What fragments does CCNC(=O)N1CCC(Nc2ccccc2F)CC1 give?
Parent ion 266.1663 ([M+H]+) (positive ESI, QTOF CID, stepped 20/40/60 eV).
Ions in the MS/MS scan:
84.0813  1.00 (C5H10N+) / 95.0296  0.05 (C6H4F+) / 109.0452  0.04 (C7H6F+) / 110.0589  0.15 (C6H8NO+) / 118.0658  0.05 / 122.0410  0.31 (C7H5FN+) / 124.0567  0.03 (C7H7FN+) / 130.0664  0.03 / 135.0484  0.04 (C8H6FN+) / 136.0566  0.10 (C8H7FN+) / 137.0639  0.06 (C8H8FN+) / 148.0556  0.02 (C9H7FN+) / 150.0721  0.23 (C9H9FN+) / 155.1185  0.67 (C8H15N2O+) / 176.0883  0.10 (C11H11FN+) / 193.0784  0.91 (C10H10FN2O+) / 195.1301  0.03 (C11H16FN2+) / 221.1093  0.36 (C12H14FN2O+) / 266.1669  0.11 (C14H21FN3O+)
